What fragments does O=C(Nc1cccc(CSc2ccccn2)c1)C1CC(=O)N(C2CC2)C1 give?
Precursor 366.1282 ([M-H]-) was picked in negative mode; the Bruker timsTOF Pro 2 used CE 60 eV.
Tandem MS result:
strong (>30%): 110.0075
medium (5-30%): 105.0582 132.0452 138.0553 144.0450 158.0610 186.0556 187.0638
